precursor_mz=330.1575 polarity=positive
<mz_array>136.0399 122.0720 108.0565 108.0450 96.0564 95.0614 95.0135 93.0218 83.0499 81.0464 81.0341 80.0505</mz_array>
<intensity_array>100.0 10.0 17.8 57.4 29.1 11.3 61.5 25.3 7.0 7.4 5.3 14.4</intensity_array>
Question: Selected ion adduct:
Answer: [M+H]+
Question: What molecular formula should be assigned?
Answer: C16H19N5O3
Question: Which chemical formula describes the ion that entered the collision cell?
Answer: C16H20N5O3+
Question: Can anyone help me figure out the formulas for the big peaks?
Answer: 136.0399 C7H6NO2+, 122.0720 C6H8N3+, 108.0565 C5H6N3+, 108.0450 C6H6NO+, 96.0564 C4H6N3+, 95.0614 C5H7N2+, 95.0135 C5H3O2+, 80.0505 C5H6N+
Question: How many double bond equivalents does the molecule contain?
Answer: 10
Question: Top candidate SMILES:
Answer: COc1ccc(C(=O)NC2CCOCC2Nc2ccncn2)cn1
Question: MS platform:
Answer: Bruker timsTOF Pro 2
Question: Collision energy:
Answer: 60 eV
